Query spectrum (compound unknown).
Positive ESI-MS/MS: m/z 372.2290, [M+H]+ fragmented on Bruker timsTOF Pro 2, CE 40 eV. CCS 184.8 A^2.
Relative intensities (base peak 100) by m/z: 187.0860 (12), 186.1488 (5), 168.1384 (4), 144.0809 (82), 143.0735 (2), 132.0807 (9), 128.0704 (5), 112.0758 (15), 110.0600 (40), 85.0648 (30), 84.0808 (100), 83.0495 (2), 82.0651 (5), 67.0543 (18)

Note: [M+H]+ assumed; M = 372.2290 - 1.0073 = 371.2217 Da.
Tolerance 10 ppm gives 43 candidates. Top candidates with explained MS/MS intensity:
C21H29N3O3 +2.2 ppm, 100%
C15H30N7O2P +5.0 ppm, 100%
C14H26FN9O2 +6.4 ppm, 96%
C26H29NO -8.6 ppm, 93%
Parsimony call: C21H29N3O3 (+2.2 ppm, RDBE 9) beats C15H30N7O2P, which covers the fragments equally but needs more heteroatom kinds.
Main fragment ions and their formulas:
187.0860 C11H11N2O+, loss of C10H19NO2
144.0809 C10H10N+, loss of C11H20N2O3
112.0758 C6H10NO+, loss of C15H20N2O2
110.0600 C6H8NO+, loss of C15H22N2O2
85.0648 C5H9O+, loss of C16H21N3O2
84.0808 C5H10N+, loss of C16H20N2O3; tetrahydropyridinium (piperidine type)
67.0543 C5H7+, loss of C16H23N3O3
Fragmentation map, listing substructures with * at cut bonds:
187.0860 *C(=O)NCCc1c[nH]c2ccccc12
144.0809 *CCc1c[nH]c2ccccc12
110.0600 *C(=O)N1CCC(*)CC1
85.0648 *CC1CCCO1
Pretty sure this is C(OC1CCN(C(=O)NCCc2c[nH]c3ccccc23)CC1)C1CCCO1 - formula checks out as C21H29N3O3.
